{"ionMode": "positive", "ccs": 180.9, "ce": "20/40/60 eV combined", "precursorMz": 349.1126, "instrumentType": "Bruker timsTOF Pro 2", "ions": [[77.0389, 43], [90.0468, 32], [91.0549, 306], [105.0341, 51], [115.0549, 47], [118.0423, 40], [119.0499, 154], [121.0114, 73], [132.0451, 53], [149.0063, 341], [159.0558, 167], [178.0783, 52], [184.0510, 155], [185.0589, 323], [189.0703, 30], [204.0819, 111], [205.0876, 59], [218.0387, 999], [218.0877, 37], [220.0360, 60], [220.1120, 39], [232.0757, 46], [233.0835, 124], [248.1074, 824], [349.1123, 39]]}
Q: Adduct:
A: [M+H]+
Q: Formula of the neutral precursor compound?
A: C19H16N4OS
Q: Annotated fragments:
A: 248.1074 C17H14NO+; 218.0387 C10H8N3OS+; 205.0876 C15H11N+; 204.0819 C15H10N+; 149.0063 C8H5OS+; 121.0114 C7H5S+; 119.0499 C8H7O+; 91.0549 C7H7+
Q: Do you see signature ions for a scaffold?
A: 105.0341 = benzoyl; 91.0549 = benzyl/tropylium
Q: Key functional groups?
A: amide, thioether, benzene ring, alkyne
Q: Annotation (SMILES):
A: C#Cc1cccc(N(C)C(=O)c2ccccc2CSc2nnc[nH]2)c1
